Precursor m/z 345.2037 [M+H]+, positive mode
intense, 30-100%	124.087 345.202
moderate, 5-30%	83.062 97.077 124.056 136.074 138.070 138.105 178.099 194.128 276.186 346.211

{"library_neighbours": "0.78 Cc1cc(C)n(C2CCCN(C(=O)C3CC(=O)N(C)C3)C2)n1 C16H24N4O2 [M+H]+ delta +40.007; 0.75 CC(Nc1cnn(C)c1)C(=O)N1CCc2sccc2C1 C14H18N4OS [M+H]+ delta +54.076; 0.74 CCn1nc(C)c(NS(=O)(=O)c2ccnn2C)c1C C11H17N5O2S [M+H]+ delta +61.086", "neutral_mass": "344.1961", "formula": "C17H24N6O2", "fragments": "194.128 C10H16N3O+; 178.099 C9H12N3O+; 136.074 C8H10NO+; 124.087 C6H10N3+; 97.077 C5H9N2+; 83.062 C4H7N2+", "groups": "lactam, tertiary amine, piperazine, pyrazole", "smiles": "Cc1cc(N2CCC(N3CCN(Cc4ccon4)CC3)C2=O)n(C)n1", "instrument": "Bruker timsTOF Pro 2", "collision_energy": "stepped 20/40/60 eV", "ccs": "191.5"}
